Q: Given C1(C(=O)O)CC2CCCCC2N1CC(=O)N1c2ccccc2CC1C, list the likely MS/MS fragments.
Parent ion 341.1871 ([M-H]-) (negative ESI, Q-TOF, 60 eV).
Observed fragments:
132.0815 326 C9H10N-
130.0663 375 C9H8N-
116.0499 999 C8H6N-
